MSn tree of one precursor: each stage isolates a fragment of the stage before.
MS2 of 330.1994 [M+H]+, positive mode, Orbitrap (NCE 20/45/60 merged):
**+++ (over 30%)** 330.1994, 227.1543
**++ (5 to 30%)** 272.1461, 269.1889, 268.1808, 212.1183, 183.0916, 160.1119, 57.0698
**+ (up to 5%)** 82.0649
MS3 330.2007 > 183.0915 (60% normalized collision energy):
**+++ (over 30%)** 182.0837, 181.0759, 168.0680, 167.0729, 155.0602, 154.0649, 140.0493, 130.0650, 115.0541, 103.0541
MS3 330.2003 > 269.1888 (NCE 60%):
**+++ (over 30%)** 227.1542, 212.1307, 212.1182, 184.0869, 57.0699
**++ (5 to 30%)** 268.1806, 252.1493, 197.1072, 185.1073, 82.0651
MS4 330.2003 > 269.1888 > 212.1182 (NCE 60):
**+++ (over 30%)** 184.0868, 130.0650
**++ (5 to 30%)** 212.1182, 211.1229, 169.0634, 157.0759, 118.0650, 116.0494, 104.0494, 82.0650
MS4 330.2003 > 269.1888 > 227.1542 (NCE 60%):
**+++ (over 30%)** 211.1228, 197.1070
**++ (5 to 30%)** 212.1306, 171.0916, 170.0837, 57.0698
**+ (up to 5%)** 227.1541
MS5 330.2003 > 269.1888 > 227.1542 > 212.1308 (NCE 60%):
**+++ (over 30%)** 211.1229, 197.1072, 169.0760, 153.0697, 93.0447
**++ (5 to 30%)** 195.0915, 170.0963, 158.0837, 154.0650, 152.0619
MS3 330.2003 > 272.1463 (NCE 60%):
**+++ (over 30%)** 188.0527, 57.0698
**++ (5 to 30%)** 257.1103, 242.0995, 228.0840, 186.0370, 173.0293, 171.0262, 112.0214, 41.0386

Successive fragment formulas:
C19H28N3S+ -(C7H17NS)-> C12H11N2+
C19H28N3S+ -(C2H5S)-> C17H23N3+ -(C4H9)-> C13H14N3+
C19H28N3S+ -(C2H5S)-> C17H23N3+ -(C2H4N)-> C15H19N2+ -(CH3)-> C14H16N2+
C19H28N3S+ -(C2H6N2)-> C17H22NS+
1. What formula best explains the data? C19H27N3S
2. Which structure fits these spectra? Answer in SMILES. CCSC1=NC2(CCNCC2)N=C1c1ccc(C(C)(C)C)cc1
